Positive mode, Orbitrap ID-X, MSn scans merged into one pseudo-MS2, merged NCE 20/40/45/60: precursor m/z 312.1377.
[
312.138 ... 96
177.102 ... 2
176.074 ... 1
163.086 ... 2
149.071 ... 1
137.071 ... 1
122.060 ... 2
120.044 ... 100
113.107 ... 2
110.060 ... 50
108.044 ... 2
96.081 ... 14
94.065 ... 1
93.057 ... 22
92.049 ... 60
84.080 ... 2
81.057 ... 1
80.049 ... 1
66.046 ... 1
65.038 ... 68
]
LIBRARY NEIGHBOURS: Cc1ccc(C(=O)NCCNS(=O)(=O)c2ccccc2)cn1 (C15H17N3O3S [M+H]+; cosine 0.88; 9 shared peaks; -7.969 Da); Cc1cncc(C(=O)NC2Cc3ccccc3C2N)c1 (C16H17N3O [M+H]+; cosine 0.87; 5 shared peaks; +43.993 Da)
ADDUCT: [M+H]+
FORMULA: C14H21N3O3S
FRAGMENTS: 120.044 C7H6NO+, 92.049 C6H6N+, 65.038 C5H5+
SMILES: Cc1ncccc1C(=O)NCC1CCN(S(C)(=O)=O)CC1
